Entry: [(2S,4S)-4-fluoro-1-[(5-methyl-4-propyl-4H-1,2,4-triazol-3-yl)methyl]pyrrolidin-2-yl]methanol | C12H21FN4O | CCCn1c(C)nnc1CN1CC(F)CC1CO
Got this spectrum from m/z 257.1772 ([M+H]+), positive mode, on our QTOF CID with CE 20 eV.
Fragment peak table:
short: m/z 84.056 [C3H6N3+]
tall: m/z 126.103 [C6H12N3+], 132.082 [C6H11FNO+], 257.178 [C12H22FN4O+]
Ion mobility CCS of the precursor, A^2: 157.9
